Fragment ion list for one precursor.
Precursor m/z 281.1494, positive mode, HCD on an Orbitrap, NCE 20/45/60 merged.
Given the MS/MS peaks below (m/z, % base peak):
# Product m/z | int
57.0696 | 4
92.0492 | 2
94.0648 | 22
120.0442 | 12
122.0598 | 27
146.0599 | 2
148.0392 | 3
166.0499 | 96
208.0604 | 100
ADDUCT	[M+H]+
FORMULA	C14H20N2O4
GROUPS	carboxylic acid, primary amine, carbamate, benzene ring
SMILES	CC(C)(C)OC(=O)Nc1ccc(C(N)CC(=O)O)cc1
